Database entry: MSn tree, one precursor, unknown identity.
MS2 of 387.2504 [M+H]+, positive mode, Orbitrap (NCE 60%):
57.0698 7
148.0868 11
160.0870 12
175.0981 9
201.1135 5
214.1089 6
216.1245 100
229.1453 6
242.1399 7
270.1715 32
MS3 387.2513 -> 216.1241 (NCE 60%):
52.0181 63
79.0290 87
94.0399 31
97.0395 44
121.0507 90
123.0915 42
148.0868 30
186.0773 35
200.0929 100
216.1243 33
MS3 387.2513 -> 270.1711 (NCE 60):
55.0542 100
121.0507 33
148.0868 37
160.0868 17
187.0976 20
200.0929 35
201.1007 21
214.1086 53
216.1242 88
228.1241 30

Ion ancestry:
C20H31N6O2+ -(C9H17NO2)-> C11H14N5+
C20H31N6O2+ -(C5H11NO2)-> C15H20N5+
1. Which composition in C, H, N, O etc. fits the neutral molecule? C20H30N6O2
2. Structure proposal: Cc1nn(-c2nccnc2N2CCC(NC(=O)OC(C)(C)C)CC2)c(C)c1C
3. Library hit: tert-butyl N-{1-[3-(3,4,5-trimethyl-1H-pyrazol-1-yl)pyrazin-2-yl]piperidin-4-yl}carbamate
